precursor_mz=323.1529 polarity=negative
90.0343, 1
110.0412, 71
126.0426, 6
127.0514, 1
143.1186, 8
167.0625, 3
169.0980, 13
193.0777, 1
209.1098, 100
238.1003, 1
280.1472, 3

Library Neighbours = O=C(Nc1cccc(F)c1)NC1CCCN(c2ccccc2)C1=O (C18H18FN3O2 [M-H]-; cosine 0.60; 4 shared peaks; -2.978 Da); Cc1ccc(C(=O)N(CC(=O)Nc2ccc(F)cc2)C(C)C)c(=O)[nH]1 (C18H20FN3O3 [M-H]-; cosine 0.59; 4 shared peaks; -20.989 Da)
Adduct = [M-H]-
Candidate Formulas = C15H21FN4O3 (+1.3 ppm), C11H20N10S (+2.7 ppm), C15H24N4O2S (-5.6 ppm); 33 CHNOPSFCl formulas within 10 ppm
Formula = C15H21FN4O3
Smiles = CC(NC(N)=O)C(=O)N(CC(=O)Nc1ccc(F)cc1)C(C)C
Instrument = Bruker timsTOF Pro 2
Collision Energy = 40 eV
Ccs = 174.8
